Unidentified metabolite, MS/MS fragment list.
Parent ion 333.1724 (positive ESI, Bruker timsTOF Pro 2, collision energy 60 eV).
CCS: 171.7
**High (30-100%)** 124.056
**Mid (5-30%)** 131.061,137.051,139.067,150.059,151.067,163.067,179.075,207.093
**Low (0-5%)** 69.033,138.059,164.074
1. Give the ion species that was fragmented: [M+H]+
2. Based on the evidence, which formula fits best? C17H21FN4O2
3. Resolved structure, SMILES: CC(C)(C)c1noc(CNc2cc(N3CCCC3=O)ccc2F)n1
